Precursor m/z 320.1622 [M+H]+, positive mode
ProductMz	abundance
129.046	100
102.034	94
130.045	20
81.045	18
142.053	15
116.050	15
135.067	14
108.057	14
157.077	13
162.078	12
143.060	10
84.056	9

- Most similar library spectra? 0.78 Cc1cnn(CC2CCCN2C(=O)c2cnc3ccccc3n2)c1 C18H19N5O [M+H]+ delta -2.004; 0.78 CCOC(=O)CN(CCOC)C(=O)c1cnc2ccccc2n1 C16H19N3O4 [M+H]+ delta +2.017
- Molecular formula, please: C17H17N7
- Lost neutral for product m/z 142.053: C8H12N5
- Which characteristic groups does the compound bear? aniline nitrogen; nitrile; benzene ring; piperazine
- Tentative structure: Cc1nc2cncc(N3CCN(c4ccc(C#N)cc4)CC3)n2n1
- Instrument: Bruker timsTOF Pro 2
- CE: 60 eV
- Collision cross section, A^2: 186.2
